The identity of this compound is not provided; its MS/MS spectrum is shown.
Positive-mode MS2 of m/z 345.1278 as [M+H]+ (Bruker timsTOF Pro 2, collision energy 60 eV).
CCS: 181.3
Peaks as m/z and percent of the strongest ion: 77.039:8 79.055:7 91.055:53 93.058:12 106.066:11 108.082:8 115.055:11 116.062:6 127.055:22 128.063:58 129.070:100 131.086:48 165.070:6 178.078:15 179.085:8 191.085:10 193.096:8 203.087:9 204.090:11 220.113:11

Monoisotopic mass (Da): 344.1195
Chemical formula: C18H20N2O3S
Assigned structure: NS(=O)(=O)Cc1cccc(NC(=O)C2CCCc3ccccc32)c1
